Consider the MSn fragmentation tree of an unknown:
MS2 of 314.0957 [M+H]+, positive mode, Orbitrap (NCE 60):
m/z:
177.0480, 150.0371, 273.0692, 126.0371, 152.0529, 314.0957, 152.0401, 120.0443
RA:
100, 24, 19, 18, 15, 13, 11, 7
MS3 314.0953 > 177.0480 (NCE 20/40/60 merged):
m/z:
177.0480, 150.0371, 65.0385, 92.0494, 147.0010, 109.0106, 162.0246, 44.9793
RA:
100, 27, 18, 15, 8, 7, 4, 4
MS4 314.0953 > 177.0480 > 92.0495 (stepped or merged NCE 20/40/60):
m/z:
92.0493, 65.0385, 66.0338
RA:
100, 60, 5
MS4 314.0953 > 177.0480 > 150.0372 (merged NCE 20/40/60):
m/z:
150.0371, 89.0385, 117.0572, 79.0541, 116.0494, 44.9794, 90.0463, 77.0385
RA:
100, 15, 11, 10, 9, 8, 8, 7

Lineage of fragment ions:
C16H16N3O2S+ -(C7H7NO2)-> C9H9N2S+ -(C3H3NS)-> C6H6N+
C16H16N3O2S+ -(C7H7NO2)-> C9H9N2S+ -(CHN)-> C8H8NS+
{"formula": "C16H15N3O2S", "smiles": "Cc1nc(Nc2ccc(C(=O)O)cc2)c2c(C)c(C)sc2n1"}
